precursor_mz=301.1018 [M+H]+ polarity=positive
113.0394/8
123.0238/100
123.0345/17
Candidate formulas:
C13H17FN2O3S (+0.4 ppm), C10H22Cl2N4S (+1.0 ppm), C13H14F6O (-1.2 ppm), C21H13FO (-1.7 ppm); 23 CHNOPSFCl formulas within 5 ppm
Provide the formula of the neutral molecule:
C13H17FN2O3S
Fragment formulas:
123.0238 C7H4FO+
Enter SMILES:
CS(=O)(=O)N1CCCN(C(=O)c2ccc(F)cc2)CC1
Instrument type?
Orbitrap ID-X
Collision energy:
60% (normalized)
